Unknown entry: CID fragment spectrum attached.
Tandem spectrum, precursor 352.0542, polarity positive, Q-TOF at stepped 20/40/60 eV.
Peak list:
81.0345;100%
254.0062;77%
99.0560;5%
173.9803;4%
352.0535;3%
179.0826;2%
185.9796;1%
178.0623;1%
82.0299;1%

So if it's [M+H]+, the molecule itself is 352.0542 - 1.0073 = 351.0469 Da.
Formula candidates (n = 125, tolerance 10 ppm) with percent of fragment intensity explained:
C11H14ClN3O8 -0.1 ppm, 100%
C10H14N3O9P +0.4 ppm, 100%
C13H13N5O3S2 +2.7 ppm, 100%
Spectrum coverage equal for C13H13N5O3S2 and C11H14ClN3O8. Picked C13H13N5O3S2, +2.7 ppm, RDBE 10.
Main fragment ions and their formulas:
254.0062 C9H8N3O2S2+, loss of C4H6N2O
173.9803 C4H4N3OS2+, loss of C9H10N2O2
99.0560 C4H7N2O+, loss of C9H7N3O2S2
81.0345 C5H5O+, loss of C8H9N5O2S2
Structural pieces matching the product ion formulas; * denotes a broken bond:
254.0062 *C(=O)CSc1nnc(NCc2ccco2)s1
99.0560 *Nc1cc(C)no1
81.0345 *Cc1ccco1
Identity: 2-[(5-{[(furan-2-yl)methyl]amino}-1,3,4-thiadiazol-2-yl)sulfanyl]-N-(3-methyl-1,2-oxazol-5-yl)acetamide, C13H13N5O3S2, structure Cc1cc(NC(=O)CSc2nnc(NCc3ccco3)s2)on1.
